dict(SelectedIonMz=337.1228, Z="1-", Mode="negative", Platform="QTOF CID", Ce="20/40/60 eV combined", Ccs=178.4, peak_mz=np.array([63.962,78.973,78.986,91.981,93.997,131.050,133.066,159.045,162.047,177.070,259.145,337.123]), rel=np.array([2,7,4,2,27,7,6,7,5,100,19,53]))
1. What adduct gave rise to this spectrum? [M-H-H2O]-
2. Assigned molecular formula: C16H24N2O5S
3. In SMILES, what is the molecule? C1(C)CN(S(=O)(=O)N(C)Cc2ccc(C(=O)OC)cc2)CC(C)O1
